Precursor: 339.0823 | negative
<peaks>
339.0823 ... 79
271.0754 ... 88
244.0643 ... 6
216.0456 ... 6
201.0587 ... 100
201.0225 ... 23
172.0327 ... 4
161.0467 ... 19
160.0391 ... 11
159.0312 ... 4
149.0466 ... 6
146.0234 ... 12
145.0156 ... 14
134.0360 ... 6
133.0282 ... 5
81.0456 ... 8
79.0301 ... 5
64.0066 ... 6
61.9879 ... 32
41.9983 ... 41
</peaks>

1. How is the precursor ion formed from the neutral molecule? [M-H]-
2. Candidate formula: C15H15ClF2N4O
3. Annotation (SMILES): Cn1ncc(NC(=O)N2CC(c3ccc(Cl)cc3)C2)c1C(F)F
4. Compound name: 3-(4-chlorophenyl)-N-[5-(difluoromethyl)-1-methyl-1H-pyrazol-4-yl]azetidine-1-carboxamide
5. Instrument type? Orbitrap ID-X, MSn scans merged into one pseudo-MS2
6. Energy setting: stepped or merged NCE 20/30/40/60
